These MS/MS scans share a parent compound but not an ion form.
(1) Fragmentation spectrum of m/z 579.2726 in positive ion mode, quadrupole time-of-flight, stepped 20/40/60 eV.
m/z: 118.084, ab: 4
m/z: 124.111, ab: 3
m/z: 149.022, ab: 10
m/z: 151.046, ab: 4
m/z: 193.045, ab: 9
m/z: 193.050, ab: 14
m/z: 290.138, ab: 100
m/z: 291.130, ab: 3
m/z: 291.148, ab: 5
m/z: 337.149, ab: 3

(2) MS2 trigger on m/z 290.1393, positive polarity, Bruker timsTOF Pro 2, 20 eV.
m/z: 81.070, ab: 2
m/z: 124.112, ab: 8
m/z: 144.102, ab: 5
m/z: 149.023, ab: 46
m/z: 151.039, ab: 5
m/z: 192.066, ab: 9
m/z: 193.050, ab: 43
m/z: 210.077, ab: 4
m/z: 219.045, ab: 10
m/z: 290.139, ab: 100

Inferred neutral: 289.1327 from 579.2726 as [2M+H]+; 289.1320 from 290.1393 as [M+H]+
1. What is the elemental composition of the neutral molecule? C16H19NO4
2. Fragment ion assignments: from the [2M+H]+ precursor, 290.138 C16H20NO4+, 149.022 C8H5O3+, 124.111 C8H14N+
3. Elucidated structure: c1ccc(C(=O)N2CCOC3CCCCC32)cc1C(=O)O
